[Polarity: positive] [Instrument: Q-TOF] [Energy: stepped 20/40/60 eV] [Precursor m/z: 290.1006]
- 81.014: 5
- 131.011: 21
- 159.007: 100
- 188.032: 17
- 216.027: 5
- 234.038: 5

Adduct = [M+H]+
Neutral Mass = 289.0926
Formula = C13H14F3NO3
Precursor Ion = C13H15F3NO3+
Groups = carboxylic acid; amide; benzene ring; aryl fluoride
Name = 2-[N-(butan-2-yl)-1-(2,3,4-trifluorophenyl)formamido]acetic acid
Smiles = CCC(C)N(CC(=O)O)C(=O)c1ccc(F)c(F)c1F
